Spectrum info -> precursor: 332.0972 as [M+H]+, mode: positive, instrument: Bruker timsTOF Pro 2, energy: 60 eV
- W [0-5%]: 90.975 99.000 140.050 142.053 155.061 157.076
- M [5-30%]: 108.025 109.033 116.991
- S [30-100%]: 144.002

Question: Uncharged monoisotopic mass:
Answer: 331.0888
Question: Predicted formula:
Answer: C17H15ClFN3O
Question: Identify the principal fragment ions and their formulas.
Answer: 155.061 C10H7N2+, 144.002 C6H4ClFN+, 109.033 C6H4FN+, 108.025 C6H3FN+
Question: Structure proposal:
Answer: N#Cc1cccc(C2CN(Cc3c(Cl)ccnc3F)CCO2)c1
